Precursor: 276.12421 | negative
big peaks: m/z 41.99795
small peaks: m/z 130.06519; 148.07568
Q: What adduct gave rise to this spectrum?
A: [M-H]-
Q: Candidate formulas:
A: C15H19NO4 (+0.3 ppm), C16H15N5 (-4.5 ppm), C10H19F4NO3 (+5.0 ppm); 9 CHNOPSFCl formulas within 5 ppm
Q: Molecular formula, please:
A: C15H19NO4
Q: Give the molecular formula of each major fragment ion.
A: 41.99795 CNO-
Q: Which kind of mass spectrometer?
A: Orbitrap ID-X
Q: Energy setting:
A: NCE 60%
